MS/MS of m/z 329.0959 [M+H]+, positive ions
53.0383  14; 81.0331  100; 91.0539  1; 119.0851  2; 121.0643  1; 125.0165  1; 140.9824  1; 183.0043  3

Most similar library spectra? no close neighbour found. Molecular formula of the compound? C17H16N2O3S. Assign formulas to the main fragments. 81.0331 C5H5O+; 53.0383 C4H5+. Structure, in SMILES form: c1coc(Cn2ccnc2SCC2COc3ccccc3O2)c1. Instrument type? Orbitrap ID-X. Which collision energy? NCE 60.
